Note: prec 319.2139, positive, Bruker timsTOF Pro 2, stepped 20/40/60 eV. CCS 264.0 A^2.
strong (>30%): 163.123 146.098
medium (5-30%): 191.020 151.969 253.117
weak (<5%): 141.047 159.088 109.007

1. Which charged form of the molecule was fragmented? [M+H]+
2. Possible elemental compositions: C10H26N10S (+1.1 ppm), C17H26N4O2 (+3.3 ppm), C12H26F4N4O (+7.4 ppm), C10H23FN10O (+8.1 ppm); 14 CHNOPSFCl formulas within 10 ppm
3. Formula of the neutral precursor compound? C17H26N4O2
4. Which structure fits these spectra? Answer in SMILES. C(C)(C)C(=O)NCCNC(=O)N1CCC(Nc2ccccc2)C1
